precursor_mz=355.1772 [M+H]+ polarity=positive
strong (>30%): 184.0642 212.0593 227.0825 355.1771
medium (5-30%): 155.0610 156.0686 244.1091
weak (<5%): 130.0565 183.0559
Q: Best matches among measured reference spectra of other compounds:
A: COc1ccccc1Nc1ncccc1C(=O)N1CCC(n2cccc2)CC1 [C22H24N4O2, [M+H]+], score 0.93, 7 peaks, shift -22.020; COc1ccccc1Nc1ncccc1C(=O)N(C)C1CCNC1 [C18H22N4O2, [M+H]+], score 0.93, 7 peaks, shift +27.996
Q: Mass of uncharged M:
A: 354.1692
Q: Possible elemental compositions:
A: C12H22N10OS (+0.1 ppm), C19H22N4O3 (+2.1 ppm), C13H24F2N4O5 (-4.4 ppm), C16H28F2O4S (+6.5 ppm); 51 CHNOPSFCl formulas within 10 ppm
Q: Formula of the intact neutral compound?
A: C19H22N4O3
Q: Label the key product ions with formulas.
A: 227.0825 C13H11N2O2+, 212.0593 C12H8N2O2+, 184.0642 C11H8N2O+
Q: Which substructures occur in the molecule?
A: amide, lactam, methoxy, aniline nitrogen, benzene ring, pyridine
Q: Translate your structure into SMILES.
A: COc1ccccc1Nc1ncccc1C(=O)NC1CCCCNC1=O
Q: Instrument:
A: Bruker timsTOF Pro 2
Q: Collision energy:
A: 20/40/60 eV combined
Q: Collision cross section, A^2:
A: 190.7
